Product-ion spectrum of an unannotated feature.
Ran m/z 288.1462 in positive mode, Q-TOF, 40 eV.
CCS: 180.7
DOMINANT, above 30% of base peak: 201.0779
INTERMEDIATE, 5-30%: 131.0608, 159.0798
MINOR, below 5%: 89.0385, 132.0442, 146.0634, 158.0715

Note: [M+H]+ assumed; M = 288.1462 - 1.0073 = 287.1389 Da.
Candidate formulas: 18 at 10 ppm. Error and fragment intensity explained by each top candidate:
C14H17N5O2 +2.4 ppm, 98%
C9H18ClN9 +5.4 ppm, 83%
C9H17F4N5O +7.0 ppm, 90%
With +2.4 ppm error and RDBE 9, C14H17N5O2 fits the fragments better than the alternatives.
Given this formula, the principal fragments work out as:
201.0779 C10H9N4O+, loss of morpholine (C4H9NO)
131.0608 C8H7N2+, loss of C6H11N3O2
Rough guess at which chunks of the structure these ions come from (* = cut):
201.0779 *C(=O)NCc1ccc(-n2cncn2)cc1
Pretty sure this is O=C(NCc1ccc(-n2cncn2)cc1)N1CCOCC1 - formula checks out as C14H17N5O2.
